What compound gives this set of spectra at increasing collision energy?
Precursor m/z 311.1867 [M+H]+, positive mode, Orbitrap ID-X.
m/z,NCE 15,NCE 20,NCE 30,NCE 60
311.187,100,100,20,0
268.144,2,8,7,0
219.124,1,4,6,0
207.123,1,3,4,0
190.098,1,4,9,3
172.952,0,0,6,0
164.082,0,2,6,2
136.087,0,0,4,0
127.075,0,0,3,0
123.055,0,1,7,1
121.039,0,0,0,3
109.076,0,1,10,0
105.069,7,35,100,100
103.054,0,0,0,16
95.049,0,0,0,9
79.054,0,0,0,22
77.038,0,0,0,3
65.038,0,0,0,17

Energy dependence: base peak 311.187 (C18H23N4O+) at low CE -> 105.069 (C8H9+) at high CE.
{"formula": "C18H22N4O", "smiles": "Cc1nnccc1C(=O)N1CCN(CCc2ccccc2)CC1"}
